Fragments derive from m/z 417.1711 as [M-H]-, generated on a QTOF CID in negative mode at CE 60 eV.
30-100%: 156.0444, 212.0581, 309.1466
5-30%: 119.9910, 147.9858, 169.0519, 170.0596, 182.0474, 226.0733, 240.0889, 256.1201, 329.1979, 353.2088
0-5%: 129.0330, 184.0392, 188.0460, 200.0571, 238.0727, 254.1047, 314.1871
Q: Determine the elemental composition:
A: C19H26N6O3S
Q: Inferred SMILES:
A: CC(C)CN(C(=O)c1ccc2c(c1)S(=O)(=O)Nc1ncnn1-2)C1CCN(C)CC1
